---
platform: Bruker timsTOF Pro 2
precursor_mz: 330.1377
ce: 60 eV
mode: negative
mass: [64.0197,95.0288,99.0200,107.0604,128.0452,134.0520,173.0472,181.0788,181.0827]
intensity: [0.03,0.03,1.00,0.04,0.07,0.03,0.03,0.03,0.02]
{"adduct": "[M-H]-", "candidate_formulas": "C13H27F2NO2S2 (-0.5 ppm), C16H18FN5O2 (+1.6 ppm), C14H28Cl2FNO2 (-9.5 ppm); 44 CHNOPSFCl formulas within 10 ppm", "formula": "C16H18FN5O2", "fragments": "128.0452 C4H6N3O2-; 107.0604 C6H7N2-; 99.0200 C3H3N2O2-; 95.0288 C6H4F-; 64.0197 C4H2N-", "smiles": "Cc1c(C(C)NC(=O)C2CNC(=O)N2)cnn1-c1ccc(F)cc1"}
